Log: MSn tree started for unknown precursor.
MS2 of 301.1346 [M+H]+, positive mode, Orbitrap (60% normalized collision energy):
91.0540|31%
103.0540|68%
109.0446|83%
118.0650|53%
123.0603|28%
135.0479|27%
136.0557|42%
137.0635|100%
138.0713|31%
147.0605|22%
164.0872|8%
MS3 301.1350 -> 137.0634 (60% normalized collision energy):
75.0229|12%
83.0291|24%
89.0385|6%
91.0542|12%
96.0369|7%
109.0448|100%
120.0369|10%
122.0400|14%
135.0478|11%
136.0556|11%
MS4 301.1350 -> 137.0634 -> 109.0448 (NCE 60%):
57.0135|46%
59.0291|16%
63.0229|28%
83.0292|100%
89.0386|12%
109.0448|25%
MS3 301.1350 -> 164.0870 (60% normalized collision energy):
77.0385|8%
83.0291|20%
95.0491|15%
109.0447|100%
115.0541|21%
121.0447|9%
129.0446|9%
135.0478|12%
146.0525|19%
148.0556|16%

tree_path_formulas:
C17H18FN2O2+ -(C9H10NO2)-> C8H8FN+ -(CH2N)-> C7H6F+
C17H18FN2O2+ -(C7H7NO2)-> C10H11FN+
What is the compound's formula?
C17H17FN2O2
Proposed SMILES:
O=C(Nc1ccccc1)N1CCOC(c2ccc(F)cc2)C1
